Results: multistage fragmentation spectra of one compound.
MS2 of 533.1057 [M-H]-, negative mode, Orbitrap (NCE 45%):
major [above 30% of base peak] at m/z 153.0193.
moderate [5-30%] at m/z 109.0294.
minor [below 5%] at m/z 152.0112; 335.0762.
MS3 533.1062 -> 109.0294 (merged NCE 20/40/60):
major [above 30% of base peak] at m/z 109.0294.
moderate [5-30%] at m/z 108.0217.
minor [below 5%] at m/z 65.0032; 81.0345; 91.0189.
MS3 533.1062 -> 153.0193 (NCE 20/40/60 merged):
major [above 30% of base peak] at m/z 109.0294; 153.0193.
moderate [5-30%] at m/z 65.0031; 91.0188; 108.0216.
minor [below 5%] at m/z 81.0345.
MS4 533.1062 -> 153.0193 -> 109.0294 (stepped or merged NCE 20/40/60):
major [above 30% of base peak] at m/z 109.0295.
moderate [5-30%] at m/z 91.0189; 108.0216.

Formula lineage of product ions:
C22H26ClO13- -(C16H21ClO11)-> C6H5O2-
C22H26ClO13- -(C15H21ClO9)-> C7H5O4- -(CO2)-> C6H5O2-
1. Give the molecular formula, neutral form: C22H27ClO13
2. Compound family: Organooxygen compounds / Carbohydrates and carbohydrate conjugates
3. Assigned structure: O=C(OC1C2CC3OCC(O)(C1Cl)C2C(OC1OC(CO)C(O)C(O)C1O)O3)c1ccc(O)c(O)c1
